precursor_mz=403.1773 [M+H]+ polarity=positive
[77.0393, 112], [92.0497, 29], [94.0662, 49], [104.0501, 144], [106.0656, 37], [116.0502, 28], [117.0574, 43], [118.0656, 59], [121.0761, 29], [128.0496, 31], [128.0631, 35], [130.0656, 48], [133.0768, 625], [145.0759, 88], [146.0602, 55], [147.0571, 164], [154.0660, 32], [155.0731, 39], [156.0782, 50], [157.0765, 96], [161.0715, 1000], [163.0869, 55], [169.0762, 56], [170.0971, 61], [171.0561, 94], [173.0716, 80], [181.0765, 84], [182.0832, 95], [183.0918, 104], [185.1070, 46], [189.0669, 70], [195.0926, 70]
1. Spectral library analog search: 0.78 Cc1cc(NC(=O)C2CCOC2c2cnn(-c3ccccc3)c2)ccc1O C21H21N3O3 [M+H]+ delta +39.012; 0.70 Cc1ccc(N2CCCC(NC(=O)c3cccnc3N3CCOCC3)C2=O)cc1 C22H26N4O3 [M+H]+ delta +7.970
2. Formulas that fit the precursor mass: C11H25F2N8O4P (-1.0 ppm), C23H22N4O3 (+2.1 ppm), C11H22F4N10S (+3.6 ppm), C19H34Cl2F2S (-6.5 ppm); 124 CHNOPSFCl formulas within 10 ppm
3. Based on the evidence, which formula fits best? C23H22N4O3
4. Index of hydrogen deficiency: 15
5. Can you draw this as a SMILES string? c1(-n2cc(C3OCCC3C(=O)Nc3ccc4c(c3)CCC(=O)N4)cn2)ccccc1
6. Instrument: Bruker timsTOF Pro 2
7. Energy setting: 60 eV
8. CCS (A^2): 211.1
